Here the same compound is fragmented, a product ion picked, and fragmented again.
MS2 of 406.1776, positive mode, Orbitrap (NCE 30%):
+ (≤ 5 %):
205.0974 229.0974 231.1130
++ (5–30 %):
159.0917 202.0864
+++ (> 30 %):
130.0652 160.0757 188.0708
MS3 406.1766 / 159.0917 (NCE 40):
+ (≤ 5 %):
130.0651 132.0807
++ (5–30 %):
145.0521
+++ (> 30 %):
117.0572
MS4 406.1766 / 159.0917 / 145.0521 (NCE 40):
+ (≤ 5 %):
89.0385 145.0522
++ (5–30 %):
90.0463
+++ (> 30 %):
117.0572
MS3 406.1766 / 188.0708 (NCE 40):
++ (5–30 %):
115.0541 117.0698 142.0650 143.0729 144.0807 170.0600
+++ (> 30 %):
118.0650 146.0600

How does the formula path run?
C23H24N3O4+, minus C13H13NO4 gives C10H11N2+
C23H24N3O4+, minus C12H14N2O2 gives C11H10NO2+
{"adduct": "[M+H]+", "formula": "C23H23N3O4", "class": "Organic acids and derivatives / Carboxylic acids and derivatives", "smiles": "n1(CCC(=O)NC(Cc2c[nH]c3ccccc23)C(=O)O)ccc2cc(OC)ccc21"}
